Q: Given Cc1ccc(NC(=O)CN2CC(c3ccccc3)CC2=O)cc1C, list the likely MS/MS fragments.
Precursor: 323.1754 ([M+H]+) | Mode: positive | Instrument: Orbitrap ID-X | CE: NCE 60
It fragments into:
145.064 100
129.069 63
174.091 45
117.069 29
146.096 9
156.080 8
131.085 8
132.080 7
120.080 7
55.018 6
155.060 6
157.065 5
91.054 5
105.070 3
144.080 2
